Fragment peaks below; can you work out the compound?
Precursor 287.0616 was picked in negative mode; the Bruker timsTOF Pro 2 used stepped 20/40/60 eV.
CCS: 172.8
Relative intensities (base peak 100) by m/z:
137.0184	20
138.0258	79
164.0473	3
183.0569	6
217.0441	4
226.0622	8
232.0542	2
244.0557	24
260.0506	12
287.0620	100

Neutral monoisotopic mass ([M-H]-): 287.0616 + 1.0073 = 288.0689 Da
For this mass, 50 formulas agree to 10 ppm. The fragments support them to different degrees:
C10H13FN4O3S -1.3 ppm, 91%
C13H12N4O2S +2.7 ppm, 100%
C7H15Cl2FN6O +7.1 ppm, 100%
C8H12F4N4OS +7.2 ppm, 96%
C6H15ClFN6O2P +7.7 ppm, 100%
Coverage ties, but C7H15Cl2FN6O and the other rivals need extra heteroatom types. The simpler C13H12N4O2S is right (+2.7 ppm; RDBE 10).
Proposed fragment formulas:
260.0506 C12H10N3O2S-, loss of hydrogen cyanide (CHN)
244.0557 C12H10N3OS-, loss of isocyanic acid (CHNO)
138.0258 C6H6N2S-, loss of C7H5N2O2
137.0184 C6H5N2S-, loss of C7H6N2O2
Substructures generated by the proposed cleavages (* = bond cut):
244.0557 *c1ccc(C(=O)Nc2nc3c(s2)CCC3)nc1
138.0258 *Nc1nc2c(s1)CCC2
137.0184 *Nc1nc2c(s1)CCC2
Matched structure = N2-{4H,5H,6H-cyclopenta[d][1,3]thiazol-2-yl}pyridine-2,5-dicarboxamide, C13H12N4O2S, NC(=O)c1ccc(C(=O)Nc2nc3c(s2)CCC3)nc1
